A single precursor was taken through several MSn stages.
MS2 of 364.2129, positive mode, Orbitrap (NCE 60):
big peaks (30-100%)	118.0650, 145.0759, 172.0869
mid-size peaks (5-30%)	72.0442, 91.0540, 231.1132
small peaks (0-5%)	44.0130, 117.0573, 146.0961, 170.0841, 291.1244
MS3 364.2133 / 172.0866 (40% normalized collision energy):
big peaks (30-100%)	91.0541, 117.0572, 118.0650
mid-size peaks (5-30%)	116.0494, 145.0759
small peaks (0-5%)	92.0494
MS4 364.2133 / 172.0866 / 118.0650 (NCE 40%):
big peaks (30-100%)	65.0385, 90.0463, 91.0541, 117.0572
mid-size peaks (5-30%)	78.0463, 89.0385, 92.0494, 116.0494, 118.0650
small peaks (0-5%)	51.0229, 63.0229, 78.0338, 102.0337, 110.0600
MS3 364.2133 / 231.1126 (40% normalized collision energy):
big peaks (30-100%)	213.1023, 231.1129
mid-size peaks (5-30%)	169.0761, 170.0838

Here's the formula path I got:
C21H26N5O+, minus C11H16N2O gives C10H10N3+, minus C2H2N2 gives C8H8N+
Adduct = [M+H]+
Formula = C21H25N5O
Smiles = CCN(CC)C(=O)c1ccc(NCc2ccc(-n3cncn3)c(C)c2)cc1
